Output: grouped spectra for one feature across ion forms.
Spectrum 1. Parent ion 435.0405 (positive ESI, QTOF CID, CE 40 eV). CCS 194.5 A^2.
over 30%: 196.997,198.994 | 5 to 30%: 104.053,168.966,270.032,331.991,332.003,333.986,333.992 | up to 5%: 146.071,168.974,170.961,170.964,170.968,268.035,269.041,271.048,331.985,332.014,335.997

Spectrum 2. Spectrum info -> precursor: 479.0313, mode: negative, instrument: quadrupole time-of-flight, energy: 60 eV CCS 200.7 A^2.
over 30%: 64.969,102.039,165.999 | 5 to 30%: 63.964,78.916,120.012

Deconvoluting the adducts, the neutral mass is 434.0332 from 435.0405 as [M+H]+, 434.0331 from 479.0313 as [M+HCOO]-.
1. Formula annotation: C16H23BrN2O3S2
2. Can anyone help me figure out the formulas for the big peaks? from the [M+HCOO]- precursor, 165.999 C4H8NO2S2-; 120.012 C3H6NO2S-; 102.039 C4H8NS-; 64.969 HO2S-; 63.964 O2S-
3. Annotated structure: c1ccc(C(C)(C)C(=O)NCCS(=O)(=O)N2CCSCC2)cc1Br
